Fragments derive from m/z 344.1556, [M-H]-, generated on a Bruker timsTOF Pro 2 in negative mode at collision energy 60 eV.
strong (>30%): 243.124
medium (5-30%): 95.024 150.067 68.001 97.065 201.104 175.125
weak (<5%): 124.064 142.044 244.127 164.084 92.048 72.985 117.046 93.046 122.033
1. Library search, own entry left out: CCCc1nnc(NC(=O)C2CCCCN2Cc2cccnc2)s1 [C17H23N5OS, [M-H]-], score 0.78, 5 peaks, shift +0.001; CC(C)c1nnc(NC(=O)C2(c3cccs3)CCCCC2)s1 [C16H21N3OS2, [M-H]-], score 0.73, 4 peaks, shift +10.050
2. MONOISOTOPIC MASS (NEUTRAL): 345.1623
3. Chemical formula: C17H23N5OS
4. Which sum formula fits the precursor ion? C17H22N5OS-
5. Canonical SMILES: CC(C)c1nnc(NC(=O)C2CCCCN2Cc2ccncc2)s1
